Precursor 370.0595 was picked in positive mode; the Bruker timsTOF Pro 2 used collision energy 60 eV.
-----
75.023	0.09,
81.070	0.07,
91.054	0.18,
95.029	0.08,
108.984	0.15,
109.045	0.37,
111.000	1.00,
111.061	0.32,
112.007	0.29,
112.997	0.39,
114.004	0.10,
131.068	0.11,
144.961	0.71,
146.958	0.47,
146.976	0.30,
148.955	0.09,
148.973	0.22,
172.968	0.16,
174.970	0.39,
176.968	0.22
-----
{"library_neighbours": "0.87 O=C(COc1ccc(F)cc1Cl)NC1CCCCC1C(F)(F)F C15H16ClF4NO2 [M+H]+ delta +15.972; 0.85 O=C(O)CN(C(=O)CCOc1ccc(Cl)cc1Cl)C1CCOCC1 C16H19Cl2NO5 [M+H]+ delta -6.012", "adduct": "[M+H]+", "candidate_formulas": "C9H5F6N9O (+0.3 ppm), C10H18F3NO6S2 (-1.5 ppm), C15H16Cl2F3NO2 (+3.3 ppm); 150 CHNOPSFCl formulas within 10 ppm", "formula": "C15H16Cl2F3NO2", "fragments": "174.970 C7H5Cl2O+, 146.976 C6H5Cl2+, 144.961 C6H3Cl2+, 131.068 C7H9F2+, 111.061 C7H8F+, 111.000 C6H4Cl+, 109.045 C7H6F+, 108.984 C6H2Cl+", "groups": "amide; benzene ring; trifluoromethyl; aryl chloride", "smiles": "O=C(COc1cc(Cl)ccc1Cl)NC1CCCC(C(F)(F)F)C1"}
